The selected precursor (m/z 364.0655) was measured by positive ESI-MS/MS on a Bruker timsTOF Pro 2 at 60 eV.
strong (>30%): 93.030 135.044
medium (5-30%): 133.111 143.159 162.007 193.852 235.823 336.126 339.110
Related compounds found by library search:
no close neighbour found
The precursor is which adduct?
[M+Na]+
So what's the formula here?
C15H19NO4S2
Elemental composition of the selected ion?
C15H19NNaO4S2+
Assign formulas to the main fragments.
135.044 C8H7O2+, 93.030 C4H6NaO+
Structure, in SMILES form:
O=C(O)c1ccc(C(=O)N(CC2CCCO2)C2CCSC2)s1
